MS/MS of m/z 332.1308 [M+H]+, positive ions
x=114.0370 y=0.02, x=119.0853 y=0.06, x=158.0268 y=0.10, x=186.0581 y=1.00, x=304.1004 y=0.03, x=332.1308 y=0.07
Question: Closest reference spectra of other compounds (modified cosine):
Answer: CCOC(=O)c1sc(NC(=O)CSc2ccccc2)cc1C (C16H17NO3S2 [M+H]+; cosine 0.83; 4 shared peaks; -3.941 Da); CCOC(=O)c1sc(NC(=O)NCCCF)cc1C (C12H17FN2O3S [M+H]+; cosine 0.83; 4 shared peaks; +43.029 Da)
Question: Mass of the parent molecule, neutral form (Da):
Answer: 331.1242
Question: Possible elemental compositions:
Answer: C8H19F2N7O3S (-0.9 ppm), C18H21NO3S (-2.1 ppm), C12H26ClNO5S (+4.5 ppm); 28 CHNOPSFCl formulas within 5 ppm
Question: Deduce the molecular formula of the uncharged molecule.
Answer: C18H21NO3S
Question: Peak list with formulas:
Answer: 186.0581 C8H12NO2S+; 158.0268 C6H8NO2S+; 119.0853 C9H11+
Question: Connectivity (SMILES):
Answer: CCOC(=O)c1sc(NC(=O)Cc2ccc(C)c(C)c2)cc1C
Question: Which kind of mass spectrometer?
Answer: Orbitrap ID-X
Question: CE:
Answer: NCE 20
